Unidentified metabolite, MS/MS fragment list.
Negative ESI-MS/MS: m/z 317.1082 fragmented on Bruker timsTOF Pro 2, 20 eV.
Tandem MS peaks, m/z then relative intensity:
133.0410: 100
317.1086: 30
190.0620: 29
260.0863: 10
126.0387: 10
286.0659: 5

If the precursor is [M-H]-, then M = 317.1082 + 1.0073 = 318.1155 Da.
My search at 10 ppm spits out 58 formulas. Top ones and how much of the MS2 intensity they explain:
C15H18N4O2S +1.4 ppm, 100%
C12H19FN4O3S -2.2 ppm, 90%
C10H13F3N8O -3.0 ppm, 84%
C12H16F2N4O4 +4.8 ppm, 94%
C17H19ClN2O2 +6.2 ppm, 75%
Given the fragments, C15H18N4O2S is the most plausible formula (+1.4 ppm; RDBE 9).
Peak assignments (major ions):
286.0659 C14H12N3O2S-, loss of methylamine (CH5N)
260.0863 C13H14N3OS-, loss of C2H3NO
190.0620 C9H8N3O2-, loss of C6H9NS
133.0410 C7H5N2O-, loss of C8H12N2OS
126.0387 C6H8NS-, loss of C9H9N3O2
Product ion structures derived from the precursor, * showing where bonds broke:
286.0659 *C(=O)Nc1cccc(NC(=O)c2cnc(CCC)s2)c1
260.0863 *Nc1cccc(NC(=O)c2cnc(CCC)s2)c1
190.0620 *C(=O)Nc1cccc(NC(=O)NC)c1
126.0387 *c1cnc(CCC)s1
Correct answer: CCCc1ncc(C(=O)Nc2cccc(NC(=O)NC)c2)s1 with formula C15H18N4O2S
